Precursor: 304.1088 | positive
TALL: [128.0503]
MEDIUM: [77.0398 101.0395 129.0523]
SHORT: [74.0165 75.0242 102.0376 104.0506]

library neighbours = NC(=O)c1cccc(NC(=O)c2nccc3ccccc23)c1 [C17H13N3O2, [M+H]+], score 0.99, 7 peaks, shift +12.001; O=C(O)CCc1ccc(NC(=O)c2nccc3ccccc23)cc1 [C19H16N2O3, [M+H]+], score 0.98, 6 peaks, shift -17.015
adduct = [M+H]+
candidate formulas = C7H16ClF2N7O2 (-2.3 ppm), C18H13N3O2 (+2.5 ppm), C9H16F3N3O5 (-8.8 ppm), C13H11F2N7 (-9.5 ppm); 44 CHNOPSFCl formulas within 10 ppm
formula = C18H13N3O2
precursor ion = C18H14N3O2+
fragments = 128.0503 C9H6N+; 101.0395 C8H5+; 77.0398 C6H5+; 75.0242 C6H3+
diagnostic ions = 77.0398 = phenyl
smiles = O=C1Cc2cc(NC(=O)c3ccc4ccccc4n3)ccc2N1
instrument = Bruker timsTOF Pro 2
collision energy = 60 eV
ccs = 176.6
